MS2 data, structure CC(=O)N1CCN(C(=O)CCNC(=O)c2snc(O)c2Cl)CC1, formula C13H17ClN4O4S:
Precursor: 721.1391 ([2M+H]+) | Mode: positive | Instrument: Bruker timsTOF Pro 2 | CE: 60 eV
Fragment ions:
strong (>30%): 129.103 [C6H13N2O+]
medium (5-30%): 87.094 86.060 [C4H8NO+]
CCS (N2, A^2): 228.1
